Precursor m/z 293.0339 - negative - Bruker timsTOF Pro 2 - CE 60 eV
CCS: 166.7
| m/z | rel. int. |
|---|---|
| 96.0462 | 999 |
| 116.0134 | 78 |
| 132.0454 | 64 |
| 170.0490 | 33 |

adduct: [M-H]-
candidate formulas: C13H11ClN2O4 (+1.5 ppm), C7H3F5N8 (+3.7 ppm), C9H9F3N4O2S (+4.6 ppm), C13H12Cl2N4 (-9.3 ppm); 70 CHNOPSFCl formulas within 10 ppm
formula: C13H11ClN2O4
smiles: Cc1nc(C)c(C(=O)Nc2ccc(C(=O)O)c(Cl)c2)o1
